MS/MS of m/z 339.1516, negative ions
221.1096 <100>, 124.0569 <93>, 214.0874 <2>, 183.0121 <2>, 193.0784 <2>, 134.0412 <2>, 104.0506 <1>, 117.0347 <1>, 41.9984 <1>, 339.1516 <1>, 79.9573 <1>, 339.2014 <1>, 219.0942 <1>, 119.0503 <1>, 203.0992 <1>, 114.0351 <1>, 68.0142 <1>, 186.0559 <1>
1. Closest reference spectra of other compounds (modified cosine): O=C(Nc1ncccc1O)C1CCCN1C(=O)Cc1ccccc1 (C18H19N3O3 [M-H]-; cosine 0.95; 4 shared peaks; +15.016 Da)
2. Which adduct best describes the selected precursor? [M-H]-
3. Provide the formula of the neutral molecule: C20H21FN2O2
4. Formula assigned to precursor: C20H20FN2O2-
5. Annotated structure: Cc1ccc(F)cc1NC(=O)C1CCCN1C(=O)Cc1ccccc1
6. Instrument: Orbitrap ID-X, MSn scans merged into one pseudo-MS2
7. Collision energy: NCE 20/30/40/45/60 merged
